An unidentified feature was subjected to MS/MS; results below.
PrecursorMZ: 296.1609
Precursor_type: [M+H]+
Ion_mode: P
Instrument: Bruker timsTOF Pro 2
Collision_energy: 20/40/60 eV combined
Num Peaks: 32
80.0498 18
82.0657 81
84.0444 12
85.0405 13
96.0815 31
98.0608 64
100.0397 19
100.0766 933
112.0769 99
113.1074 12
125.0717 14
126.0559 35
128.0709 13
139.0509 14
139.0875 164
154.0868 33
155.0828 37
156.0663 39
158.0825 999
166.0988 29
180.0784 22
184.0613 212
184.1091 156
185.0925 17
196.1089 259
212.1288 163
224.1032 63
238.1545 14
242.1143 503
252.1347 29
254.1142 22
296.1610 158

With [M+H]+ as the ion type, we get M = 296.1609 - 1.0073 = 295.1536.
10 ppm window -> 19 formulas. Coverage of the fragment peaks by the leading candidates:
C14H21N3O4 +1.4 ppm, 100%
C12H23F2N3OS +2.1 ppm, 83%
C12H26NO5P -4.2 ppm, 84%
C9H22ClN7O2 +4.3 ppm, 88%
C8H22N7O3P +4.9 ppm, 98%
C14H21N3O4 was retained as the molecular formula: +1.4 ppm, RDBE 6, best fragment agreement.
Product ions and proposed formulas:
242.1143 C10H16N3O4+, loss of C4H6
212.1288 C11H18NO3+, loss of C3H4N2O
196.1089 C9H14N3O2+, loss of C5H8O2
184.1091 C8H14N3O2+, loss of C6H8O2
158.0825 C7H12NO3+, loss of C7H10N2O
139.0875 C7H11N2O+, loss of C7H11NO3
100.0766 C5H10NO+, loss of C9H12N2O3; methylene-morpholinium
Pieces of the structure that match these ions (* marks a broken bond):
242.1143 *OCC(=O)N1CCOC(C)C1c1nc(C)no1
212.1288 *C1C(C)OCCN1C(=O)COCC1CC1
184.1091 *N1CCOC(C)C1c1nc(C)no1
158.0825 *OCC(=O)N1CCOC(C)C1*
Structure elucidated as Cc1noc(C2C(C)OCCN2C(=O)COCC2CC2)n1; its formula is C14H21N3O4.
